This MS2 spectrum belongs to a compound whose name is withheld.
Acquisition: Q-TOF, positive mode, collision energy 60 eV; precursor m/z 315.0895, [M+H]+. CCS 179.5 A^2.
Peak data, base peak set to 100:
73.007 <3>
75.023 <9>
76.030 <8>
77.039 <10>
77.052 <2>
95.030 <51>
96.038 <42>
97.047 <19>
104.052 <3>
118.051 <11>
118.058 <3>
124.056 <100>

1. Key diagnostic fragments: 77.039 = phenyl
2. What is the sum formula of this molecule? C15H11FN4O3
3. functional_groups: aniline nitrogen, nitro, benzene ring, aryl fluoride
4. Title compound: 3-fluoro-N-{[3-(3-nitrophenyl)-1,2,4-oxadiazol-5-yl]methyl}aniline
5. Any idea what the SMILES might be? O=[N+]([O-])c1cccc(-c2noc(CNc3cccc(F)c3)n2)c1
